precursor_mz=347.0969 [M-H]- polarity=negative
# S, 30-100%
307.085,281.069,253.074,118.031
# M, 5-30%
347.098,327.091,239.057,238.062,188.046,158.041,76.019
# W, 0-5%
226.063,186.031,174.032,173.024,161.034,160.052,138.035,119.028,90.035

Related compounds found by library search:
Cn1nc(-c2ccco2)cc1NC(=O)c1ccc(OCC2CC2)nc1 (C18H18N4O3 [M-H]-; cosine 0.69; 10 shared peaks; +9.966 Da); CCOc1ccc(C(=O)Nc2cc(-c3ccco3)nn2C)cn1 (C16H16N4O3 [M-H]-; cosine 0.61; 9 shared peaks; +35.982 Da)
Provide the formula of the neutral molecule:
C16H14F2N4O3
Which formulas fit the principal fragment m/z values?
307.085 C16H11N4O3-; 281.069 C14H9N4O3-; 76.019 C5H2N-
Q: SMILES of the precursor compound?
Cn1nc(-c2ccco2)cc1NC(=O)c1ccc(OCC(F)F)nc1
Which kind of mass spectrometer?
Bruker timsTOF Pro 2
CE:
40 eV
CCS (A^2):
185.7
